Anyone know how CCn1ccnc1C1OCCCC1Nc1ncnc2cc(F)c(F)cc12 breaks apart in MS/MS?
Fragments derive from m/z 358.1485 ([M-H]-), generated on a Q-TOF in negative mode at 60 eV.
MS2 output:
strong (>30%): 153.0271 180.0379
medium (5-30%): 97.0407 113.0148 133.0211 138.0141 178.0223 179.0431 191.0310 204.0377
weak (<5%): 79.0314 206.0545 217.0462
Ion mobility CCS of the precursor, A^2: 182.4
